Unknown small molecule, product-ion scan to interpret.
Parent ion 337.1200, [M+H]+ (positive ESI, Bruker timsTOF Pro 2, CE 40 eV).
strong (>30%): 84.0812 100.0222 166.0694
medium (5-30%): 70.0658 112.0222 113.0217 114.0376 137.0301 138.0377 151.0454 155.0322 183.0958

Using [M+H]+, the arithmetic 337.1200 - 1.0073 gives 336.1127 Da for M.
Of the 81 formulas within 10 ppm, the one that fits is C14H19F3N2O2S (+2.4 ppm, RDBE 5).
Breaking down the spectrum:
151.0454 C8H9NS+, loss of C6H11F3NO2
138.0377 C7H8NS+, loss of C7H12F3NO2
114.0376 C5H8NS+, loss of C9H12F3NO2
113.0217 C3H4F3O+, loss of C11H16N2OS
84.0812 C5H10N+, loss of C9H10F3NO2S; tetrahydropyridinium (piperidine type)
70.0658 C4H8N+, loss of C10H12F3NO2S
Annotated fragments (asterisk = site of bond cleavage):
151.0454 *CCCC(*)c1nc(C)cs1
138.0377 *CCC(*)c1nc(C)cs1
114.0376 *C(*)c1nc(C)cs1
113.0217 *COCC(F)(F)F
The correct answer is 1-[2-(4-methyl-1,3-thiazol-2-yl)piperidin-1-yl]-3-(2,2,2-trifluoroethoxy)propan-1-one, C14H19F3N2O2S, SMILES Cc1csc(C2CCCCN2C(=O)CCOCC(F)(F)F)n1.
